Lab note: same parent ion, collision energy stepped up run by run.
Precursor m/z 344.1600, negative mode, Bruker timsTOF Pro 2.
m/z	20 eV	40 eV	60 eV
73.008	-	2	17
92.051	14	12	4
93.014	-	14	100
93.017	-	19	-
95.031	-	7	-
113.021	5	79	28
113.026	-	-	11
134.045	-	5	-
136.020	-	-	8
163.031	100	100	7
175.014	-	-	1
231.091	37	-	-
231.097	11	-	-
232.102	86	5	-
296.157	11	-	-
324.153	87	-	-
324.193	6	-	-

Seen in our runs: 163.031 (C8H4FN2O-) tops the low-energy scan, 93.014 (C6H2F-) tops the high-energy scan.
Which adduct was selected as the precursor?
[M-H]-
What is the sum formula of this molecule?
C19H21F2N3O
Structure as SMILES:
c1ccncc1CNC(=O)N(Cc1cc(F)ccc1F)C1CCCC1
